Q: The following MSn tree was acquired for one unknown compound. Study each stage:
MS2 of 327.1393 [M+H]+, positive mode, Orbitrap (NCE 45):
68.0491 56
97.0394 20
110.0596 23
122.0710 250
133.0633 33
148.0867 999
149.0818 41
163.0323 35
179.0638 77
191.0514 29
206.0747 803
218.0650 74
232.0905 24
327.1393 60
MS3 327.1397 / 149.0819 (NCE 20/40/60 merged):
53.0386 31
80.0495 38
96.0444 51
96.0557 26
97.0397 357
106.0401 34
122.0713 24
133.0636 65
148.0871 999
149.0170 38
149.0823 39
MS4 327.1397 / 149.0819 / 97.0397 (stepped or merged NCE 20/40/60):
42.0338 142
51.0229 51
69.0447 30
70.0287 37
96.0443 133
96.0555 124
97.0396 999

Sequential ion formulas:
C16H19N6S+, minus C9H10N2S gives C7H9N4+
Formula: C16H18N6S
Smiles: CCc1nc(N2CCN(c3ncccn3)CC2)c2ccsc2n1
